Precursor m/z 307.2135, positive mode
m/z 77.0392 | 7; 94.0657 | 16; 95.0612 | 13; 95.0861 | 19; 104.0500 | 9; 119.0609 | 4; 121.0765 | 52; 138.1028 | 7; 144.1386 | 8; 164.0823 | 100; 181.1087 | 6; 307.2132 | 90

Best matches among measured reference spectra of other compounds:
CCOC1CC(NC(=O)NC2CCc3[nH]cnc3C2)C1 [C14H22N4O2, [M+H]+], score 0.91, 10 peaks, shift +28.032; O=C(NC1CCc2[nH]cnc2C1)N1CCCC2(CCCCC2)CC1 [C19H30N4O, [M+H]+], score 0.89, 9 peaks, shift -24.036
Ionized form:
[M+H]+
Mass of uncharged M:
306.2056
Q: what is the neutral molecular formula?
C16H26N4O2
Fragment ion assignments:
164.0823 C8H10N3O+; 121.0765 C7H9N2+; 95.0861 C7H11+; 95.0612 C5H7N2+; 94.0657 C6H8N+
IHD?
6
Connectivity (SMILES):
C1CC(NC(=O)NC2CCc3[nH]cnc3C2)CCC1COC
Instrument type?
Bruker timsTOF Pro 2
CE:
stepped 20/40/60 eV
CCS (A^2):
182.6
